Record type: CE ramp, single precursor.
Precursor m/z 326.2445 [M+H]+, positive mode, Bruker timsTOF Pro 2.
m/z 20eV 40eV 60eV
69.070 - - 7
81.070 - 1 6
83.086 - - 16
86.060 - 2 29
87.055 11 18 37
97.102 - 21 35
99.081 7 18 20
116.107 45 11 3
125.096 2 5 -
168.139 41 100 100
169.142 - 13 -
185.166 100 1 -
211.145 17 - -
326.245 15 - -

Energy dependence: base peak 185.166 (C10H21N2O+) at low CE -> 168.139 (C10H18NO+) at high CE.
1. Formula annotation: C17H31N3O3
2. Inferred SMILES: CC(NC(=O)NCCNC(=O)CC1CCCCC1)C1CCCO1
